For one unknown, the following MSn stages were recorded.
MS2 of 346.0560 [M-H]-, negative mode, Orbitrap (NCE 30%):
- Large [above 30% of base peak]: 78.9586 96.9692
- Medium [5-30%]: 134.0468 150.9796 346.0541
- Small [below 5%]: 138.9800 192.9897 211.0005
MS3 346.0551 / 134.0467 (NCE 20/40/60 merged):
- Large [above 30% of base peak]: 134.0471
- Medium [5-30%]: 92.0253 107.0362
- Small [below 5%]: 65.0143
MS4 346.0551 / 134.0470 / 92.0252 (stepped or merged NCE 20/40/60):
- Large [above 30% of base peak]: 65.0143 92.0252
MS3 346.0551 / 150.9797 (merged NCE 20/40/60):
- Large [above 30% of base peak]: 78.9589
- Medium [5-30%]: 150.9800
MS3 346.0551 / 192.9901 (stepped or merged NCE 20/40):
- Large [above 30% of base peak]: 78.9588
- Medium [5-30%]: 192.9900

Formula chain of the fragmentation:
C10H13N5O7P-, minus C5H9O7P gives C5H4N5-, minus CH2N2 gives C4H2N3-
C10H13N5O7P-, minus C7H9N5O2 gives C3H4O5P-
C10H13N5O7P-, minus C5H7N5O gives C5H6O6P-
What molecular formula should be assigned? C10H14N5O7P
Assign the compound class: Purine nucleotides / Purine ribonucleotides
Can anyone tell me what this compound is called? 5'-adenylic acid
Output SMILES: Nc1ncnc2c1ncn2C1OC(COP(=O)(O)O)C(O)C1O
Found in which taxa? Homo sapiens, Caenorhabditis elegans, Phaseolus vulgaris, Arabidopsis thaliana
